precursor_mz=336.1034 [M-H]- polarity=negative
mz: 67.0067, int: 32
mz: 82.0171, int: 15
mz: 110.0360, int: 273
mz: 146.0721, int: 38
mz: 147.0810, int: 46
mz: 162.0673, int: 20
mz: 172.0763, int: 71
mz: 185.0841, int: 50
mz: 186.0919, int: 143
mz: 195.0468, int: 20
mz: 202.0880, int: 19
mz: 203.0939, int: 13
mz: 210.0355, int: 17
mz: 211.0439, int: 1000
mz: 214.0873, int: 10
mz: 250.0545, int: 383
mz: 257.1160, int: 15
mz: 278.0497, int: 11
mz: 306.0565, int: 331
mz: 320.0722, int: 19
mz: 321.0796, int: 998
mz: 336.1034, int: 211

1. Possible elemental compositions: C14H17FN5O2P (+0.9 ppm), C15H19N3O4S (+3.1 ppm), C18H15F4NO (+5.0 ppm), C10H20ClN7O2S (+5.7 ppm); 69 CHNOPSFCl formulas within 10 ppm
2. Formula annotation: C15H19N3O4S
3. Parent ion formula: C15H18N3O4S-
4. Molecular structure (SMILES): COc1cc(NS(=O)(=O)c2ccc3c(c2)CC(C)(C)O3)n(C)n1
5. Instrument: Bruker timsTOF Pro 2
6. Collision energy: 40 eV
7. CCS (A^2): 183.7
